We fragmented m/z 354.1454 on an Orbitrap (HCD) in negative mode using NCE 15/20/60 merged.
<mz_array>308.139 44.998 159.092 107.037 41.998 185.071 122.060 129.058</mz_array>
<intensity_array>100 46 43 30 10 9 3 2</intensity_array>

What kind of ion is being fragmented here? [M+HCOO]-. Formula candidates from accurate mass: C18H19N3O2 (-1.7 ppm), C9H21FN7O2P (-2.1 ppm), C11H19N9S (-3.9 ppm), C11H24FN5S2 (+4.8 ppm), C12H25Cl2N5 (-4.9 ppm); 14 CHNOPSFCl formulas within 5 ppm. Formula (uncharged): C18H19N3O2. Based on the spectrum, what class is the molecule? Benzenoids > Benzene and substituted derivatives. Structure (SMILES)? COc1ccccc1NC(=O)NCCc1c[nH]c2ccccc12.
